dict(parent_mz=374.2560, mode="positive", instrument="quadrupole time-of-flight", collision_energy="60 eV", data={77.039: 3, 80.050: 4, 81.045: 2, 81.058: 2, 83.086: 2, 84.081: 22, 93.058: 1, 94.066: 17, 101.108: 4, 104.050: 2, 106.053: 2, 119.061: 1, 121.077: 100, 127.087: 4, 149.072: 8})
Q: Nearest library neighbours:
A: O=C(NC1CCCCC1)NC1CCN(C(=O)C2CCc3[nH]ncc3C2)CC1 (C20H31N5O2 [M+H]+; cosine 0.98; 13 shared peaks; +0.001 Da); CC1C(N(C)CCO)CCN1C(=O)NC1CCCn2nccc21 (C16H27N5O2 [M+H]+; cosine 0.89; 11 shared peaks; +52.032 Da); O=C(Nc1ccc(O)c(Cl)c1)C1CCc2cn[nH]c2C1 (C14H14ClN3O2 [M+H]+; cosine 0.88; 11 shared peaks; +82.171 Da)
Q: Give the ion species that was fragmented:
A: [M+H]+
Q: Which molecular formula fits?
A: C20H31N5O2
Q: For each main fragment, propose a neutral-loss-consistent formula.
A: 121.077 C7H9N2+, 94.066 C6H8N+, 84.081 C5H10N+
Q: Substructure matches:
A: amide, urea, piperidine, pyrazole
Q: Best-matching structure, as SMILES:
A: O=C(NC1CCCCC1)NC1CCN(C(=O)C2CCc3cn[nH]c3C2)CC1
